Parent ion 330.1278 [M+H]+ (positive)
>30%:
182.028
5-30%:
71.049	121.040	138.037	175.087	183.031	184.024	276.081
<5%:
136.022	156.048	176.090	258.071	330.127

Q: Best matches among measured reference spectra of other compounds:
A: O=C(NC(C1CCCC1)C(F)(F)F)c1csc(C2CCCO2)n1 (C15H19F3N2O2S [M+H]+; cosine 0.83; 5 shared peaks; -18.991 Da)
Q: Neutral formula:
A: C17H19N3O2S
Q: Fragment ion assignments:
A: 182.028 C8H8NO2S+, 175.087 C10H11N2O+, 71.049 C4H7O+
Q: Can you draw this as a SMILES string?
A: C1CCC(c2nc(C(=O)N(CC3CC3)c3cccnc3)cs2)O1
Q: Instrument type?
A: Bruker timsTOF Pro 2
Q: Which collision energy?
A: 40 eV
Q: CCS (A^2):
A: 178.2
